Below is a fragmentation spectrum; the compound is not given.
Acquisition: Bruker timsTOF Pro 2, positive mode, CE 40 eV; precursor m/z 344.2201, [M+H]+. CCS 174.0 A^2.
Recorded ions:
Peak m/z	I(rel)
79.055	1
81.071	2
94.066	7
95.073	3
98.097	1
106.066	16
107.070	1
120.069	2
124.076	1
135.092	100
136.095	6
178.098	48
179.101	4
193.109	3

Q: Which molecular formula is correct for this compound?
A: C17H25N7O
Q: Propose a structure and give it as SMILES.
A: CN(C)c1cccc(CNC(=O)N2CCC(Cn3cncn3)CC2)n1
